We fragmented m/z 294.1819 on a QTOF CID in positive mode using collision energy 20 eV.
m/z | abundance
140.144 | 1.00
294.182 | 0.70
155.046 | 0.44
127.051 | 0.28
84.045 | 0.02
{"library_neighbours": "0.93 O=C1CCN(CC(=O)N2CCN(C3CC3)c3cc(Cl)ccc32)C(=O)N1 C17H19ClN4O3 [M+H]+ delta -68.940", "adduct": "[M+H]+", "formula": "C15H23N3O3", "smiles": "C1(C)(C)CN(C(=O)CN2CCC(=O)NC2=O)C2CCCC21"}
